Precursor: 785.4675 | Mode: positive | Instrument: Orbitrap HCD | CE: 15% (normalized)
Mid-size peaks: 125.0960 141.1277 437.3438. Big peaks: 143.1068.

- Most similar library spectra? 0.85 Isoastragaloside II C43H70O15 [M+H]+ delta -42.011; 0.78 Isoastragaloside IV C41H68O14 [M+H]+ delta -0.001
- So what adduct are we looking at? [M+H]+
- Monoisotopic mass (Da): 784.4609
- Neutral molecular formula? C41H68O14
- How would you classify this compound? Lipids and lipid-like molecules > Steroids and steroid derivatives > Steroidal glycosides
- Structure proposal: O1C(C(C)(C)O)CCC1(C)C1C(O)CC2(C)C3CC(O)C4C(C)(C)C(OC5OCC(O)C(O)C5OC5OC(CO)C(O)C(O)C5O)CCC45CC35CCC12C
- Library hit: Astragaloside III
- Genus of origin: Astragalus
